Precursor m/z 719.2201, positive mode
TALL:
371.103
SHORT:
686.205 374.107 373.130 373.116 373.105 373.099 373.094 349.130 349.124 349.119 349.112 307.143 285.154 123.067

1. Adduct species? [2M+Na]+
2. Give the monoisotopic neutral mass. 348.1144
3. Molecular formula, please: C17H20N2O4S
4. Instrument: Bruker timsTOF Pro 2
5. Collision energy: 20 eV
6. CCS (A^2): 265.1
